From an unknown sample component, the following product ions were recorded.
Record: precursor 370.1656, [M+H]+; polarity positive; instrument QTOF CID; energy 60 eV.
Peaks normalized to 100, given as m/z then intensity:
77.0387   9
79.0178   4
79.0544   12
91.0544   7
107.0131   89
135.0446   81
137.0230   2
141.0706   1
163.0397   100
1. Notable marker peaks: 91.0544 = benzyl/tropylium; 77.0387 = phenyl
2. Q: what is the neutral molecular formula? C21H23NO5
3. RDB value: 11
4. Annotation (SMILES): O1CCOc2ccc(C(=O)OCC(=O)N(Cc3ccccc3)C(C)C)cc21
